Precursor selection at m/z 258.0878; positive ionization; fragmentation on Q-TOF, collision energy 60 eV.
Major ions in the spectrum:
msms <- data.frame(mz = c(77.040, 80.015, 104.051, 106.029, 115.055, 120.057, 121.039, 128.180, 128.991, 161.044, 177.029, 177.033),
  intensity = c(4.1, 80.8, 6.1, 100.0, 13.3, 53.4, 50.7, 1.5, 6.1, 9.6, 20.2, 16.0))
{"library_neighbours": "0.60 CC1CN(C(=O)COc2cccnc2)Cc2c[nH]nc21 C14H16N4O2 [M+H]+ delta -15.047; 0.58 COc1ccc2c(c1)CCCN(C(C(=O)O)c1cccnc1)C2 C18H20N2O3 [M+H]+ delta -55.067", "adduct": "[M+H]+", "candidate_formulas": "C13H11N3O3 (+1.9 ppm), C9H15F3NO2P (+5.0 ppm), C7H13F2N3O5 (-7.0 ppm), C11H8FN7 (-7.8 ppm), C6H16FN5OS2 (+9.7 ppm); 22 CHNOPSFCl formulas within 10 ppm", "formula": "C13H11N3O3", "precursor_ion": "C13H12N3O3+", "fragments": "121.039 C6H5N2O+; 106.029 C6H4NO+; 80.015 C4H2NO+", "diagnostic_ions": "77.040 = phenyl", "groups": "benzene ring", "smiles": "O=c1[nH]c2cc(-c3noc(C4CCC4)n3)ccc2o1", "name": "5-(5-cyclobutyl-1,2,4-oxadiazol-3-yl)-2,3-dihydro-1,3-benzoxazol-2-one"}
